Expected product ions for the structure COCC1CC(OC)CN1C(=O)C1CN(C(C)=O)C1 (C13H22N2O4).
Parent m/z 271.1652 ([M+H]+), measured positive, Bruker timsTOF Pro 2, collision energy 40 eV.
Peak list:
> 30 % | 82.0655 [C5H8N+] / 114.0923 [C6H12NO+] / 158.1179 [C8H16NO2+] / 168.1027 [C9H14NO2+]
5–30 % | 71.0496 [C4H7O+] / 80.0496 [C5H6N+] / 94.0659 [C6H8N+] / 146.1183 [C7H16NO2+]
CCS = 163.8
